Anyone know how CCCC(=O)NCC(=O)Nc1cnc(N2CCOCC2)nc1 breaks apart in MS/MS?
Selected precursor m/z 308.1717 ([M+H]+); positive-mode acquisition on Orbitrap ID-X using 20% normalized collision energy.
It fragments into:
91.0538 41
100.0754 87
116.1066 999
119.0488 97
128.0703 140
128.1067 180
181.1082 662
193.0719 692
238.1298 388
308.1712 574
